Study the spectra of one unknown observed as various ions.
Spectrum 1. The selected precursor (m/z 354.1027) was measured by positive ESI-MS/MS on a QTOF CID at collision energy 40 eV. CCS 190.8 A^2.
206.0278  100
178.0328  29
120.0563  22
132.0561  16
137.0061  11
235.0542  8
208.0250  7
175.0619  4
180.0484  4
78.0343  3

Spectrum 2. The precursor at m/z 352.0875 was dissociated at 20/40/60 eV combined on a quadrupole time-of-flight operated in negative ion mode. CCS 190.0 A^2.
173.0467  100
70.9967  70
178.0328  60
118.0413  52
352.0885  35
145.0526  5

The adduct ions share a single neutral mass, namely 353.0954 from 354.1027 as [M+H]+, 353.0948 from 352.0875 as [M-H]-.
Formula: C17H15N5O2S
Fragments: from the [M+H]+ precursor, 235.0542 C11H11N2O2S+; 206.0278 C10H8NO2S+; 178.0328 C9H8NOS+; 132.0561 C7H6N3+; 120.0563 C6H6N3+
Name: 4-methyl-2-(5-methylfuran-2-yl)-N-({[1,2,4]triazolo[4,3-a]pyridin-3-yl}methyl)-1,3-thiazole-5-carboxamide
Smiles: Cc1ccc(-c2nc(C)c(C(=O)NCc3nnc4ccccn34)s2)o1
